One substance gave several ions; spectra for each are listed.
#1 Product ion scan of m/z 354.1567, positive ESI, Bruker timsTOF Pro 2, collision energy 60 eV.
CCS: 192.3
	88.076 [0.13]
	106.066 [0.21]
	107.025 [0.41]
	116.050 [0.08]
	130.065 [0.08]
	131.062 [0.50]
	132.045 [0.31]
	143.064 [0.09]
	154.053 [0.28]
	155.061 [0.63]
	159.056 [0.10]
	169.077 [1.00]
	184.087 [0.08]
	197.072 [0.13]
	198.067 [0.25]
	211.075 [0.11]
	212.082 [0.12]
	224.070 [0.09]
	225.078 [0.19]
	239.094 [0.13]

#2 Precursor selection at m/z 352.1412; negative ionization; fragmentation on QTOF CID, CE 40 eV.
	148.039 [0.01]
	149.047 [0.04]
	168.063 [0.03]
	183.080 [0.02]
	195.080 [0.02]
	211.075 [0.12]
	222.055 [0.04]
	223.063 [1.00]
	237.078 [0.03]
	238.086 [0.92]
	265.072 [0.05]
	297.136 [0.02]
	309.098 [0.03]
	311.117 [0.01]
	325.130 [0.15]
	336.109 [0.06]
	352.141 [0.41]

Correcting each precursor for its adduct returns 353.1494 from 354.1567 as [M+H]+; 353.1485 from 352.1412 as [M-H]-.
1. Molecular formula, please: C18H19N5O3
2. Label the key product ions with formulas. from the [M-H]- precursor, 336.109 C17H14N5O3-, 325.130 C17H17N4O3-, 265.072 C14H9N4O2-, 223.063 C12H7N4O-, 149.047 C6H5N4O-
3. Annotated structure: Cc1noc2ncnc(Nc3ccc(CC(=O)N4CCOCC4)cc3)c12
